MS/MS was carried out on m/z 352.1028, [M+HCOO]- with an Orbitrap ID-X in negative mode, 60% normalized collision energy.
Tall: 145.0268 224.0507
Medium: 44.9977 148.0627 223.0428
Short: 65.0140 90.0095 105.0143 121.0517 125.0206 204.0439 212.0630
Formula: C14H12F3N5
Groups: aniline nitrogen; benzene ring; pyrazole; pyrimidine; aryl fluoride
Name: 1-methyl-N-[2-(2,3,4-trifluorophenyl)ethyl]-1H-pyrazolo[3,4-d]pyrimidin-4-amine
Smiles: Cn1ncc2c(NCCc3ccc(F)c(F)c3F)ncnc21
